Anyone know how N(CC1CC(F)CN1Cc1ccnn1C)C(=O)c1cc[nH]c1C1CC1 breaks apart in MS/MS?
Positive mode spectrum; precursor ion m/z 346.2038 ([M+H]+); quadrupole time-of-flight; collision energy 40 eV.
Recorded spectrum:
77.0395 4
79.0550 10
95.0608 30
106.0657 100
134.0606 55
146.0605 2
196.1250 5
200.1188 4
202.1350 4
228.1137 4
